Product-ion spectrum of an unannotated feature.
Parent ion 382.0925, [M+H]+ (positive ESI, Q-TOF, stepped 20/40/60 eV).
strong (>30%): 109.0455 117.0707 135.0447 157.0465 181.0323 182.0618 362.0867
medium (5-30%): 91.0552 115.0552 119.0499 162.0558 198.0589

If [M+H]+ is correct, the neutral compound is 382.0925 - 1.0073 = 381.0852 Da.
Q: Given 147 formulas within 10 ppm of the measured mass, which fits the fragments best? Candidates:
C16H11F4N5O2 +0.9 ppm, 100%
C18H17F2NO4S +1.5 ppm, 100%
C17H16FNO8 -2.0 ppm, 100%
On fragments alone C18H17F2NO4S and C16H11F4N5O2 are a draw. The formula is C18H17F2NO4S (+1.5 ppm, RDBE 10).
Working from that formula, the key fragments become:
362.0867 C18H17FNO4S+, loss of hydrogen fluoride (FH)
198.0589 C9H12NO2S+, loss of C9H6F2O2
181.0323 C9H9O2S+, loss of C9H9F2NO2
157.0465 C8H7F2O+, loss of C10H11NO3S
Portions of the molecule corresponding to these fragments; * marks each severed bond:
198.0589 *NC1CS(=O)(=O)Cc2ccccc21
181.0323 *C1CS(=O)(=O)Cc2ccccc21
157.0465 *Cc1ccccc1OC(F)F
The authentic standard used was 2-[2-(difluoromethoxy)phenyl]-N-(2,2-dioxo-3,4-dihydro-1H-2lambda6-benzothiopyran-4-yl)acetamide, C18H17F2NO4S, SMILES O=C(Cc1ccccc1OC(F)F)NC1CS(=O)(=O)Cc2ccccc21.
The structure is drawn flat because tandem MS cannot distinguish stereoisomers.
